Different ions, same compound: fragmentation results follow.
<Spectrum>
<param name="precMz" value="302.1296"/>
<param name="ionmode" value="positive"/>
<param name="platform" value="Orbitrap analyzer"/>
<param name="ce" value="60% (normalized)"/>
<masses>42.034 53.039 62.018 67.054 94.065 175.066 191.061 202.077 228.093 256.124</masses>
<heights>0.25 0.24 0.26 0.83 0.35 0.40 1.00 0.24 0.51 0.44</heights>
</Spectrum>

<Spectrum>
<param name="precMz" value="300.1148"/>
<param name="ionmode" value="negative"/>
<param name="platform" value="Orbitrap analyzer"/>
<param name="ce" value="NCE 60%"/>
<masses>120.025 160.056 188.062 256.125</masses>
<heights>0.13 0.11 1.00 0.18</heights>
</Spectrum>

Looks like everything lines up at 301.1223 from 302.1296 as [M+H]+; 301.1221 from 300.1148 as [M-H]- neutral.
MolecularFormula: C16H16FN3O2
Q: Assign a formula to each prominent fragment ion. from the [M+H]+ precursor, 256.124 C15H15FN3+; 228.093 C13H11FN3+; 175.066 C10H8FN2+; 94.065 C6H8N+; 67.054 C5H7+
Translate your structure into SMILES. O=C(O)C1CCCN(c2ccc(-c3ccc(F)cc3)nn2)C1
